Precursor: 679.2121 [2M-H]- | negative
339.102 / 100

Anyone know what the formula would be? C15H20N2O5S. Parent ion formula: C30H39N4O10S2-. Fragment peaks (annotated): 339.102 C15H19N2O5S-. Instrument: Bruker timsTOF Pro 2. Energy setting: 20 eV. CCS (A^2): 237.9.
